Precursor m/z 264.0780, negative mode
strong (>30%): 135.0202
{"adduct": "[M-H]-", "neutral_mass": "265.0851", "formula": "C15H11N3O2", "precursor_ion": "C15H10N3O2-", "groups": "amide, benzene ring, pyridine", "smiles": "O=C(Nc1cnccc1O)c1nccc2ccccc12", "instrument": "Bruker timsTOF Pro 2", "collision_energy": "60 eV", "ccs": "163.2"}
